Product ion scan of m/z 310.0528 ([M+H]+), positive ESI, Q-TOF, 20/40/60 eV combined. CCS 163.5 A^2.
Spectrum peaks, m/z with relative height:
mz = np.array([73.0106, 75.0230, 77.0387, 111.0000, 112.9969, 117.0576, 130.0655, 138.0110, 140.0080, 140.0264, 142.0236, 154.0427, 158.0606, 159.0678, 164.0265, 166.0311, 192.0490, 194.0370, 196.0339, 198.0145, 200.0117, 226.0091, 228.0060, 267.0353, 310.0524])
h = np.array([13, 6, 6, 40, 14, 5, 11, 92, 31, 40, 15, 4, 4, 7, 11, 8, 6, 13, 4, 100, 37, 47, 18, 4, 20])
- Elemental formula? C12H12ClN5OS
- What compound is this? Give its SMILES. c1(SC2CCN(c3ccccc3Cl)C2=O)nnnn1C
